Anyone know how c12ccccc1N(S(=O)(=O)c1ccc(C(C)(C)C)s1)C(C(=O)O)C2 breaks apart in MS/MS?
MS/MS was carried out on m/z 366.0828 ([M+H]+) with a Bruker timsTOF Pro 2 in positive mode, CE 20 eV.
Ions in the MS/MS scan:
118.0654:40 | 162.0556:3
163.0633:100 | 203.0198:7
320.0778:10
Collision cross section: 178.4
